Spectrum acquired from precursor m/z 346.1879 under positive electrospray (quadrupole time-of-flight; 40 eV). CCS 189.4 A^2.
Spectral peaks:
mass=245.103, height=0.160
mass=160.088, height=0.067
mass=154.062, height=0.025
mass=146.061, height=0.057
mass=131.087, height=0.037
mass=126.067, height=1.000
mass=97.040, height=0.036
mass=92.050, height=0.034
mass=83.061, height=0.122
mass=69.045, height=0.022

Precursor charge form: [M+H]+
Formula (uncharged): C17H23N5O3
Notes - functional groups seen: amide, lactam, benzene ring
Give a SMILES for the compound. CC1NC(C(=O)NCC(=O)NC(C)(C)C)=NN(c2ccccc2)C1=O
